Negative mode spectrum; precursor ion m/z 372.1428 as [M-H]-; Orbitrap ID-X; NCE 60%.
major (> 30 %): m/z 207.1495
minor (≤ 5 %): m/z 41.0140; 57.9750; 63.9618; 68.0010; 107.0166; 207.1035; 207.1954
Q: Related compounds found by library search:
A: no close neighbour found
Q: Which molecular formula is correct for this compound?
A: C16H27N3O3S2
Q: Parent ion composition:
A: C16H26N3O3S2-
Q: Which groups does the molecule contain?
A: amide; sulfone
Q: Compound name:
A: 4-butyl-N-[5-(propylsulfonyl)-1,3,4-thiadiazol-2-yl]cyclohexanecarboxamide
Q: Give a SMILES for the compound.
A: C1(C(=O)Nc2nnc(S(=O)(=O)CCC)s2)CCC(CCCC)CC1
